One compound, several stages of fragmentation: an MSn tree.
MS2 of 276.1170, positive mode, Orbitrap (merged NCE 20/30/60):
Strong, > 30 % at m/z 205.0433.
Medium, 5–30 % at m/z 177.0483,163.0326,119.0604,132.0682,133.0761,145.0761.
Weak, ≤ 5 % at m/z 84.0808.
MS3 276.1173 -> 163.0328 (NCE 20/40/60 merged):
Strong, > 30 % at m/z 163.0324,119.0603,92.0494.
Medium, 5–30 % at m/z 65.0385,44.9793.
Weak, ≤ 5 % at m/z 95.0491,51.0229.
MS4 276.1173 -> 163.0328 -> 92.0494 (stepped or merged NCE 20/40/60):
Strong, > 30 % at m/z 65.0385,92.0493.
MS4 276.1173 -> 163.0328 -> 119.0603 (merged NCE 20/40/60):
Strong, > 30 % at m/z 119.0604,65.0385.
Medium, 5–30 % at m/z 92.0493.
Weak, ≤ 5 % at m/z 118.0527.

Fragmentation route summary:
C14H18N3OS+ -(C6H11NO)-> C8H7N2S+ -(C2HNS)-> C6H6N+
C14H18N3OS+ -(C6H11NO)-> C8H7N2S+ -(CS)-> C7H7N2+
What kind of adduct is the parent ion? [M+H]+. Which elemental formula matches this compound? C14H17N3OS. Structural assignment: CC1CN(C(=O)CSc2nc3ccccc3n2C)C1.
